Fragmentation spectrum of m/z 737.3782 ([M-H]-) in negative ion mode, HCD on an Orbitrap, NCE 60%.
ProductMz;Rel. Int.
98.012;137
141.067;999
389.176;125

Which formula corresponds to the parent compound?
C40H50N8O6
For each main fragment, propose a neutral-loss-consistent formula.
141.067 C6H9N2O2-
Ring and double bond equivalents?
20
State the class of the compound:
Carboxylic acids and derivatives / Amino acids, peptides, and analogues
Structure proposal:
COC(=O)NC(C(=O)N1CCCC1c1ncc(-c2ccc(-c3ccc(-c4cnc(C5CCCN5C(=O)C(NC(=O)OC)C(C)C)[nH]4)cc3)cc2)[nH]1)C(C)C
Title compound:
Daclatasvir
